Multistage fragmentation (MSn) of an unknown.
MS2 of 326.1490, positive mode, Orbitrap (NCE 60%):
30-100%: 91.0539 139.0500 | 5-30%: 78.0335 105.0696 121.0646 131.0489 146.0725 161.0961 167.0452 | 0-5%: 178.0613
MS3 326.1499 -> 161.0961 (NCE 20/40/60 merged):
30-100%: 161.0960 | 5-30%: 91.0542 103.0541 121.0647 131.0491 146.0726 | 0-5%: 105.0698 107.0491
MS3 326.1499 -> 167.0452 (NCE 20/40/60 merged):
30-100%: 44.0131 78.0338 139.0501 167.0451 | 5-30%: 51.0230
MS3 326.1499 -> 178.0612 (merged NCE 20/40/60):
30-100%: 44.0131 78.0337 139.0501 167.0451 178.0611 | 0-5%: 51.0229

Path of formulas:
C18H20N3O3+ -(C7H7N3O2)-> C11H13O+
C18H20N3O3+ -(C10H12O)-> C8H8N3O2+
1. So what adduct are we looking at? [M+H]+
2. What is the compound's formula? C18H19N3O3
3. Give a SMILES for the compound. COc1ccc(C2CCN(C(=O)c3ccc(C(N)=O)cn3)C2)cc1
